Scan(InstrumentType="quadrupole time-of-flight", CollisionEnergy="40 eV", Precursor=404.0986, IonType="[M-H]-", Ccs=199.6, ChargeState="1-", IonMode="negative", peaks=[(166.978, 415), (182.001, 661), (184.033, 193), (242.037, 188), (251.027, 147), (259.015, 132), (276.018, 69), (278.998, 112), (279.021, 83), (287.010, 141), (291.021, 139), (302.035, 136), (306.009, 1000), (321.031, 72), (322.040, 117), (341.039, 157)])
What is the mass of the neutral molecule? 405.1067. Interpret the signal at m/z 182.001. C8H5ClNO2-. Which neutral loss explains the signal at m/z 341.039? C3H8F. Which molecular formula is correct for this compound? C17H19ClF3N3O3. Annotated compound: 3-chloro-5-methoxy-4-(propan-2-yloxy)-N-[2,2,2-trifluoro-1-(1-methyl-1H-pyrazol-4-yl)ethyl]benzamide. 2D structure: FC(F)(F)C(NC(=O)c1cc(Cl)c(OC(C)C)c(OC)c1)c1cnn(C)c1.
